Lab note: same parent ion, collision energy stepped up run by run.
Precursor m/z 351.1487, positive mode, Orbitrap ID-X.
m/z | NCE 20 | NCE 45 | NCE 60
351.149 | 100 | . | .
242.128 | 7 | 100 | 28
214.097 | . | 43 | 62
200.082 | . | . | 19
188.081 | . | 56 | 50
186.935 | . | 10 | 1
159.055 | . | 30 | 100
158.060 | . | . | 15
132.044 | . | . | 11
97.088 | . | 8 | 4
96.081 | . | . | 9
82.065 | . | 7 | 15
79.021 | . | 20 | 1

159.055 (C9H7N2O+) becomes the base peak at high energy, while 351.149 (C16H23N4O3S+) holds that role at low energy.
PRECURSOR_TYPE: [M+H]+. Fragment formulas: 242.128 C14H16N3O+, 214.097 C12H12N3O+, 200.082 C11H10N3O+, 188.081 C10H10N3O+, 159.055 C9H7N2O+, 82.065 C5H8N+. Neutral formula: C16H22N4O3S. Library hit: N-methyl-N-[1-(3-methyl-4-oxo-3,4-dihydroquinazolin-2-yl)piperidin-3-yl]methanesulfonamide. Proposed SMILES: CN(C1CCCN(c2nc3ccccc3c(=O)n2C)C1)S(C)(=O)=O.
